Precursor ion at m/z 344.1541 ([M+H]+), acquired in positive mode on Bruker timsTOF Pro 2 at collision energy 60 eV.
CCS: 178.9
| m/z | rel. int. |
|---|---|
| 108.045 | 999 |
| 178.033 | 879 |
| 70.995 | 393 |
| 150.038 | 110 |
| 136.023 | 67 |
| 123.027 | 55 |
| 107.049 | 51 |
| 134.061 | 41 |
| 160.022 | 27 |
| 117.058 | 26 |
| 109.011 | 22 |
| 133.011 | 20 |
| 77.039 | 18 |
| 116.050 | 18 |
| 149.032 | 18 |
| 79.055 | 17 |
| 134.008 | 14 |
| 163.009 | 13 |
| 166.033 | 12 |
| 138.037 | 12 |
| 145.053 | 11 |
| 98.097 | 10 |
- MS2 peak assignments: 178.033 C9H8NOS+; 150.038 C8H8NS+; 136.023 C7H6NS+
- Looking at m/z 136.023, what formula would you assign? C7H6NS+
- What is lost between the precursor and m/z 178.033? C8H14N4
- Which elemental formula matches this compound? C17H21N5OS
- Identify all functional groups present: tertiary amine; piperidine; furan; thiazole
- What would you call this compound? 1-{[2-(5-methylfuran-2-yl)-1,3-thiazol-4-yl]methyl}-3-[(1H-1,2,4-triazol-1-yl)methyl]piperidine
- Suggested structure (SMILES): Cc1ccc(-c2nc(CN3CCCC(Cn4cncn4)C3)cs2)o1
